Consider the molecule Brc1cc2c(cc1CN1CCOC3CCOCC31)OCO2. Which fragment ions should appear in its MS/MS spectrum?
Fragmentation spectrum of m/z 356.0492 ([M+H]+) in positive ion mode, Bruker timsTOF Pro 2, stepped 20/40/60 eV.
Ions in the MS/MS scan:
> (75.024) 3 (C6H3+)
> (76.031) 3 (C6H4+)
> (77.039) 3 (C6H5+)
> (78.047) 14 (C6H6+)
> (154.950) 6 (C6H4Br+)
> (156.965) 4 (C6H6Br+)
> (182.945) 4 (C7H4BrO+)
> (212.955) 100 (C8H6BrO2+)
> (356.050) 7 (C15H19BrNO4+)
Ion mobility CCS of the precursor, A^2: 166.8
